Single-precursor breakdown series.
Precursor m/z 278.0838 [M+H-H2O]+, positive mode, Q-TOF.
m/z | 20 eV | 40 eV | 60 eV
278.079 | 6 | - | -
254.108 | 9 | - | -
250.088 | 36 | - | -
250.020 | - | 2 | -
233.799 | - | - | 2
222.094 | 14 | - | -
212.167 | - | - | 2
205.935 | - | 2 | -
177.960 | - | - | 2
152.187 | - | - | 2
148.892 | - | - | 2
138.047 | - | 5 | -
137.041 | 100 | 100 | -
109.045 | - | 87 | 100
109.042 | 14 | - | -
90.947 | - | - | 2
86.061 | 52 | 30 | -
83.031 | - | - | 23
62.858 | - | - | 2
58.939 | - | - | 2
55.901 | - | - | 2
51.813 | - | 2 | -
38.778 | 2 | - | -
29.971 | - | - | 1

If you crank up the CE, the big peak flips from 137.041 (C8H6FO+) to 109.045 (C7H6F+).
1. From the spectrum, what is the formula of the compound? C14H14FNO5
2. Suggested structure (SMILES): c12ccc(F)cc1CC(C(=O)N1CCOCC1C(=O)O)O2
